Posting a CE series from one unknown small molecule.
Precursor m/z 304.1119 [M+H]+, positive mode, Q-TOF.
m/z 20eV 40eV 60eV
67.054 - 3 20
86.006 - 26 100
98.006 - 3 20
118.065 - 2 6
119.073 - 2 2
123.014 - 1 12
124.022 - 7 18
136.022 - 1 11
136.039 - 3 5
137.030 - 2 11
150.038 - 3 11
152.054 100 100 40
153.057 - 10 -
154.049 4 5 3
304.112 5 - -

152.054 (C8H10NS+) is most intense at low collision energy but is overtaken by 86.006 (C3H4NS+) at high collision energy.
Q: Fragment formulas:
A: 152.054 C8H10NS+, 150.038 C8H8NS+, 137.030 C7H7NS+, 136.022 C7H6NS+, 124.022 C6H6NS+, 123.014 C6H5NS+, 98.006 C4H4NS+, 86.006 C3H4NS+
Q: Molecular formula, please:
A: C15H17N3O2S
Q: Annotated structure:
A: C1CC1c1cc(C(=O)NC2(c3nccs3)CCCC2)no1
